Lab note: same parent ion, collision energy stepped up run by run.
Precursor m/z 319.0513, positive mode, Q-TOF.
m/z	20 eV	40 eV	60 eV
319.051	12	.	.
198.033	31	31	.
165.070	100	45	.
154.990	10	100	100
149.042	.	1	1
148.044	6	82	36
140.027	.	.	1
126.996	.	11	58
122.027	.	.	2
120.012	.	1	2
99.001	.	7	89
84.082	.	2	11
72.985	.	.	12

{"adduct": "[M+H]+", "fragments": "198.033 C9H9ClNO2+, 165.070 C5H13N2O2S+, 148.044 C5H10NO2S+, 126.996 C4H3N2OS+, 99.001 C3H3N2S+, 84.082 C5H10N+, 72.985 CHN2S+", "formula": "C12H15ClN2O4S", "smiles": "O=C(NCCN1CCCS1(=O)=O)c1cc(Cl)ccc1O", "name": "5-chloro-N-[2-(1,1-dioxo-1lambda6,2-thiazolidin-2-yl)ethyl]-2-hydroxybenzamide"}
